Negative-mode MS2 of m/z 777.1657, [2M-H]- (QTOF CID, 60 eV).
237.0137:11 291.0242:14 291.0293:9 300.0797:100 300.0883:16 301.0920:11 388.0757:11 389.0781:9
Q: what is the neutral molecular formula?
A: C18H19N3O3S2
Q: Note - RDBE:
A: 11
Q: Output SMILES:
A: CC(Sc1nc2sc3c(c2c(=O)[nH]1)CCCC3)C(=O)NCc1ccco1
